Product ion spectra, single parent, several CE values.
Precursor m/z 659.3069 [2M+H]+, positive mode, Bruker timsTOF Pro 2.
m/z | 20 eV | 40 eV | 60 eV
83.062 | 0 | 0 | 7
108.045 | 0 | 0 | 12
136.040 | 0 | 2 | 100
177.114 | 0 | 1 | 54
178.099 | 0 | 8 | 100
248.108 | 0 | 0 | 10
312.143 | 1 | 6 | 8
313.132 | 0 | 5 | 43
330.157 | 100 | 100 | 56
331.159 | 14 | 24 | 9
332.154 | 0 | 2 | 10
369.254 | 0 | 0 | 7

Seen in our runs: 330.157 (C16H20N5O3+) tops the low-energy scan, 178.099 (C9H12N3O+) tops the high-energy scan.
Q: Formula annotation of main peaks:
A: 330.157 C16H20N5O3+; 178.099 C9H12N3O+; 177.114 C9H13N4+; 136.040 C7H6NO2+; 108.045 C6H6NO+
Q: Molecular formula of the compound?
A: C16H19N5O3
Q: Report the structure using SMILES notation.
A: COc1ccc(C(=O)NC2CCC(=O)NC2c2nccn2C)cn1
